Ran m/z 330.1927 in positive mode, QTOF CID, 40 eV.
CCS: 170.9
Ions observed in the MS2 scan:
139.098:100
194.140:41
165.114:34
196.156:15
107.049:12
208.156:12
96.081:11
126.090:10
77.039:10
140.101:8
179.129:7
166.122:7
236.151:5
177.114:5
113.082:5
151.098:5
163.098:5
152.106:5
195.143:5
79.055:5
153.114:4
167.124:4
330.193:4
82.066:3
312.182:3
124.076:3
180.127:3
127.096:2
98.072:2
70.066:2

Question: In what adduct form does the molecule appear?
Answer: [M+H]+
Question: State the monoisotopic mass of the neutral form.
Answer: 329.1852
Question: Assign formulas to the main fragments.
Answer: 194.140 C9H16N5+, 165.114 C8H13N4+, 139.098 C6H11N4+
Question: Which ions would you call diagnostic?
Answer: 77.039 = phenyl
Question: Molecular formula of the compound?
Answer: C17H23N5O2
Question: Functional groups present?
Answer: amide, aniline nitrogen, benzene ring, piperidine
Question: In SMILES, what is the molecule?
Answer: CN(C)c1n[nH]c(C2CCN(C(=O)COc3ccccc3)CC2)n1
Question: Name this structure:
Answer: 1-{4-[3-(dimethylamino)-1H-1,2,4-triazol-5-yl]piperidin-1-yl}-2-phenoxyethan-1-one
